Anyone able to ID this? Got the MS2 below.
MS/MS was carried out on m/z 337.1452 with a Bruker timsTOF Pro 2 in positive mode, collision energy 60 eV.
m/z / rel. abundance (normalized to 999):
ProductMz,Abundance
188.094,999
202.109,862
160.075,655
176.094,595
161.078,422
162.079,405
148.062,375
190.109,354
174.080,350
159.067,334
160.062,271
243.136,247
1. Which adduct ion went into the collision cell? [M+H]+
2. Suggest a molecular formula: C14H20N6O2S
3. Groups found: aniline nitrogen, sulfonamide, piperazine, imidazole, pyrimidine
4. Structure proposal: N1(S(C)(=O)=O)CCN(c2ncnc3c2ncn3C2CC2)CC1C
5. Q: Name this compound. 9-cyclopropyl-6-[(3S)-4-methanesulfonyl-3-methylpiperazin-1-yl]-9H-purine
